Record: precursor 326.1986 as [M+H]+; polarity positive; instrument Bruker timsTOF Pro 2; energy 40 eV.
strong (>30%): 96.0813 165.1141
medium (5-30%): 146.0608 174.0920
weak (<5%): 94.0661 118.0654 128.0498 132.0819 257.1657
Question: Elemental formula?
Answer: C18H23N5O
Question: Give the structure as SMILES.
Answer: O=C(CCN1CCCC1Cn1cncn1)N1CCc2ccccc21
Question: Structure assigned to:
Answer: 1-(2,3-dihydro-1H-indol-1-yl)-3-{2-[(1H-1,2,4-triazol-1-yl)methyl]pyrrolidin-1-yl}propan-1-one
